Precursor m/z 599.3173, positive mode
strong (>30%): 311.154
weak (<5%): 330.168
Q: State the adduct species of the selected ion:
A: [2M+Na]+
Q: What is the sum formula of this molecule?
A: C17H21FN2O
Q: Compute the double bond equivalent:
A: 8
Q: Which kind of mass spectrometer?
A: Bruker timsTOF Pro 2
Q: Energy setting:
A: 60 eV
Q: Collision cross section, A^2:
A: 243.1
